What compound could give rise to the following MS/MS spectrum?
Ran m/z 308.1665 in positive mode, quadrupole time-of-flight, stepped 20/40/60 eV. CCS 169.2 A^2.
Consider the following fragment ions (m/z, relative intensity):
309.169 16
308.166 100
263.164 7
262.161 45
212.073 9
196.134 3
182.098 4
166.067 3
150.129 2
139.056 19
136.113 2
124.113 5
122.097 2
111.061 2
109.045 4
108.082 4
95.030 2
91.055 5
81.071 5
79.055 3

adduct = [M+H]+
formula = C17H22FNO3
smiles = O=C(O)C1CC2CCCCC2N1CCOc1ccccc1F
